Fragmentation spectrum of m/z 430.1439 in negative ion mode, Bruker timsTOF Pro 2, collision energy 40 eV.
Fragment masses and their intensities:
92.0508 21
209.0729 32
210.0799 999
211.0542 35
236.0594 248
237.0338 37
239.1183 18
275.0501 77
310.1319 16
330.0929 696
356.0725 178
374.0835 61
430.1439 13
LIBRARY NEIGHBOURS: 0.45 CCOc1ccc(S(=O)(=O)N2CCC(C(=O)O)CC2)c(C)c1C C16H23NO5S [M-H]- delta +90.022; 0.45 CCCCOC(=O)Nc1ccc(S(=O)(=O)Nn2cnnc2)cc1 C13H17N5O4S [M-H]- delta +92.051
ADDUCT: [M-H]-
FORMULA: C21H25N3O5S
NEUTRAL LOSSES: C4H8 (butene) to 374.0835; C5H8O2 (a Boc group, as isobutene + CO2) to 330.0929
RDBE: 11
GROUPS: amide; sulfonamide; carbamate; benzene ring
SMILES: CC(C)(C)OC(=O)Nc1ccc(C(=O)Nc2cccc(S(=O)(=O)NC3CC3)c2)cc1
